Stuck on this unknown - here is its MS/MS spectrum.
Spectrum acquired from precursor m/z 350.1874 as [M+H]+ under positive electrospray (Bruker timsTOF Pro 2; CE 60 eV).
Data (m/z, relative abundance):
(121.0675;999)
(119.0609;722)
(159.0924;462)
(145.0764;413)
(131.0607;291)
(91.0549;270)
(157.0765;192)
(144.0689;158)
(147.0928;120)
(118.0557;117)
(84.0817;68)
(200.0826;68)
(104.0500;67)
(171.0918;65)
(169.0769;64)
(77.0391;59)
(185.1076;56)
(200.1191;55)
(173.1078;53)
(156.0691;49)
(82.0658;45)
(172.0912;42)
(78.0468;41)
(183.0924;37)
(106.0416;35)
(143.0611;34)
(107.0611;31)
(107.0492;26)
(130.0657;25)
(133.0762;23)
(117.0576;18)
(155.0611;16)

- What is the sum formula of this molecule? C21H23N3O2
- What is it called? 2-(3-methoxyphenyl)-1-(4-{1H-pyrrolo[2,3-b]pyridin-3-yl}piperidin-1-yl)ethan-1-one
- Top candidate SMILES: COc1cccc(CC(=O)N2CCC(c3c[nH]c4ncccc34)CC2)c1
